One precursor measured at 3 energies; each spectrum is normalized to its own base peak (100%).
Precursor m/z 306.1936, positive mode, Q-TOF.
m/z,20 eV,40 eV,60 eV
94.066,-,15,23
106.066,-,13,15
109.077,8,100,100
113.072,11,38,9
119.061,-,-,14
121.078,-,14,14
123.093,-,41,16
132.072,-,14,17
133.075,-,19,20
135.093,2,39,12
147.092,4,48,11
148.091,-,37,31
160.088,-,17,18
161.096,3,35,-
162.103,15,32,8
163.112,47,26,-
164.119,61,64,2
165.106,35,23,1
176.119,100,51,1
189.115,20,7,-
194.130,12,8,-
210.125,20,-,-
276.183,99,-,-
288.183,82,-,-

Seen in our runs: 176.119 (C10H14N3+) tops the low-energy scan, 109.077 (C6H9N2+) tops the high-energy scan.
{"adduct": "[M+H]+", "formula": "C15H23N5O2", "smiles": "Cc1nn(C)cc1C1OCCC1NCc1nnc(C(C)C)o1"}
